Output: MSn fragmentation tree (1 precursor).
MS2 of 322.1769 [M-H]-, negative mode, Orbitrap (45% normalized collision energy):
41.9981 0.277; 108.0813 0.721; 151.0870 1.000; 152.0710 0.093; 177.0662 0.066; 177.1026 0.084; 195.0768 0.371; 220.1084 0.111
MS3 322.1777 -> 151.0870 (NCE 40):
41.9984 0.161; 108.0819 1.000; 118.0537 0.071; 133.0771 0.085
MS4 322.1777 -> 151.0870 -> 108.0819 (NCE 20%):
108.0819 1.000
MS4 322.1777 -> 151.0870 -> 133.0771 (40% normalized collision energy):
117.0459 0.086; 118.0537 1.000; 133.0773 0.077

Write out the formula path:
C16H24N3O4- -(C8H13NO3)-> C8H11N2O- -(CHNO)-> C7H10N-
C16H24N3O4- -(C8H13NO3)-> C8H11N2O- -(H2O)-> C8H9N2-
Q: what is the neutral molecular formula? C16H25N3O4
SMILES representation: CCc1c(C(=O)N2CCOCC2CCOC)[nH]c(C)c1C(N)=O
